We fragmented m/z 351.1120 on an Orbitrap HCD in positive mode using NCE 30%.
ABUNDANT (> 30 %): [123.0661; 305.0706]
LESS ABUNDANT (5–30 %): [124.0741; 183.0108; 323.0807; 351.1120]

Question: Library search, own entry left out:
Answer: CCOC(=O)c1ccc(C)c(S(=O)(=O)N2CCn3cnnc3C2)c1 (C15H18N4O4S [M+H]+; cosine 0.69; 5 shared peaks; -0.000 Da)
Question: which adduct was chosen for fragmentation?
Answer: [M+H]+
Question: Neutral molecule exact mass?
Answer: 350.1049
Question: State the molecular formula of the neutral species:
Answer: C15H18N4O4S
Question: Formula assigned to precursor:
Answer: C15H19N4O4S+
Question: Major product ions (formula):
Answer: 323.0807 C13H15N4O4S+, 305.0706 C13H13N4O3S+, 123.0661 C5H7N4+
Question: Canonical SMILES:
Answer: CCOC(=O)c1cc(S(=O)(=O)N2CCn3cnnc3C2)ccc1C
